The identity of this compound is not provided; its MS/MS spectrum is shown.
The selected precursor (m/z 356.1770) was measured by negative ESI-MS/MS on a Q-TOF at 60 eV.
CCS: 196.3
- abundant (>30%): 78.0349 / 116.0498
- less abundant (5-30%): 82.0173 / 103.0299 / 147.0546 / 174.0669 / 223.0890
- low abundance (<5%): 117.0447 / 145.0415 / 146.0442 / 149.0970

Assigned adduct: [M-H]-. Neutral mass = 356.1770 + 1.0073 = 357.1843 Da.
Elemental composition C23H23N3O (+0.5 ppm, RDBE 14), picked from 46 formulas within 10 ppm.
Identify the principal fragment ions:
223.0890 C14H11N2O-, loss of C9H11N
174.0669 C9H8N3O-, loss of C14H14
147.0546 C8H7N2O-, loss of C15H15N
145.0415 C8H5N2O-, loss of C15H17N
116.0498 C8H6N-, loss of C15H16N2O
103.0299 C6H3N2-, loss of C17H19NO
78.0349 C5H4N-, loss of C18H18N2O
Formula C23H23N3O - structure O=C(NC1CN(Cc2ccccc2)CC1c1ccccc1)c1cccnc1.
